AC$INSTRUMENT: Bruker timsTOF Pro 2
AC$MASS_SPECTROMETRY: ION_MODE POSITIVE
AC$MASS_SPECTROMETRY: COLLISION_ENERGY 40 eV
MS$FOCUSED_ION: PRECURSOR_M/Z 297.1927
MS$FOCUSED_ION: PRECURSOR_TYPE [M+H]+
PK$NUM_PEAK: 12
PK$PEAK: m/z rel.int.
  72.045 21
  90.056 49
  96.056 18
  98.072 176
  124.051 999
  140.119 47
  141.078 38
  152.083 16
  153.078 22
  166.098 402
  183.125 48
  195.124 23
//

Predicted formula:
C14H24N4O3
SMILES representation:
Cc1cc(NC(=O)NCCC(=O)OC(C)C)nn1C(C)C
Any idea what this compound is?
propan-2-yl 3-({[5-methyl-1-(propan-2-yl)-1H-pyrazol-3-yl]carbamoyl}amino)propanoate
